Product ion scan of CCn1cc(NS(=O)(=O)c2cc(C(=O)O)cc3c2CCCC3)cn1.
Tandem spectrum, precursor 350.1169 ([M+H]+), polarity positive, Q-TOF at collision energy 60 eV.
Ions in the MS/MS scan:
strong (>30%): 96.056 [C4H6N3+]
medium (5-30%): 175.022 [C10H7OS+] 130.080 129.070 [C10H9+] 128.064 116.061 [C9H8+] 115.055 [C9H7+] 110.071 [C5H8N3+] 91.055 [C7H7+] 69.045 [C3H5N2+]
weak (<5%): 158.074 145.062 130.076 128.058 116.066 115.051 97.053 84.068 83.060 [C4H7N2+]
Collision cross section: 182.9
